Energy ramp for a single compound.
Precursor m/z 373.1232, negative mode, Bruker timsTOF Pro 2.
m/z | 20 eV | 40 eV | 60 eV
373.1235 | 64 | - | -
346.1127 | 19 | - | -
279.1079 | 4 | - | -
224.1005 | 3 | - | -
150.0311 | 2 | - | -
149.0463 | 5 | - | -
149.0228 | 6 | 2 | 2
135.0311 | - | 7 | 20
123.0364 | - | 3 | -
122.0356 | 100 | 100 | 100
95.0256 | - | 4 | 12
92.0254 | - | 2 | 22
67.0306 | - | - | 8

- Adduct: [M-H]-
- Top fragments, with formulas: 346.1127 C16H14F2N5O2-, 135.0311 C5H3N4O-
- Formula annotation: C17H16F2N6O2
- Predicted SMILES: n1ccc2c(=O)n(CC(=O)NC3CCN(c4ccc(F)cc4F)C3)ncn12
- Best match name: N-[1-(2,4-difluorophenyl)pyrrolidin-3-yl]-2-{4-oxo-4H,5H-pyrazolo[1,5-d][1,2,4]triazin-5-yl}acetamide
